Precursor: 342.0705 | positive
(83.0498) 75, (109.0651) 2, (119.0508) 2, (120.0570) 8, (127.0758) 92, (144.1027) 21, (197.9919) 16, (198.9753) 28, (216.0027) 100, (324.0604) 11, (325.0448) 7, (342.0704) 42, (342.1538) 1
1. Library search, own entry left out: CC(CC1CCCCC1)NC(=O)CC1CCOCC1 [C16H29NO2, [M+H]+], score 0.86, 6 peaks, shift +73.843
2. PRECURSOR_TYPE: [M+H]+
3. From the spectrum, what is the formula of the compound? C15H20BrNO3
4. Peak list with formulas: 216.0027 C8H11BrNO+, 127.0758 C7H11O2+, 83.0498 C5H7O+
5. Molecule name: N-[1-(3-bromophenyl)-2-hydroxyethyl]-2-(oxan-4-yl)acetamide
6. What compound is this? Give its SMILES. O=C(CC1CCOCC1)NC(CO)c1cccc(Br)c1
7. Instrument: Bruker timsTOF Pro 2
8. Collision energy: 20 eV
9. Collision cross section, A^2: 173.1
